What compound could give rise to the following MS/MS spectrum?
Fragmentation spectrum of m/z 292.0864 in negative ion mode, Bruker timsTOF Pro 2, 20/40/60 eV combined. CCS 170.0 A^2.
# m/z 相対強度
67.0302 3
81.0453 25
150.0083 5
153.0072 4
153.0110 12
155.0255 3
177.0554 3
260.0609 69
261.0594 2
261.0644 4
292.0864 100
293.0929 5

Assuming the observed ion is [M-H]-, M is 292.0864 + 1.0073 = 293.0937 Da.
Accurate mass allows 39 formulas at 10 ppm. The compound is C14H16ClN3O2 (+2.0 ppm, 8 rings plus double bonds).
With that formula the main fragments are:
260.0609 C13H11ClN3O-, loss of methanol (CH4O)
153.0110 C8H6ClO-, loss of C6H9N3O
81.0453 C4H5N2-, loss of C10H10ClNO2
67.0302 C3H3N2-, loss of C11H12ClNO2
Substructures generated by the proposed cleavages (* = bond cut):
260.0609 *C(CNC(=O)c1cncn1C)c1ccc(Cl)cc1
153.0110 *C(OC)c1ccc(Cl)cc1
81.0453 *c1cncn1C
67.0302 *c1cncn1*
In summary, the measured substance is COC(CNC(=O)c1cncn1C)c1ccc(Cl)cc1, of composition C14H16ClN3O2.
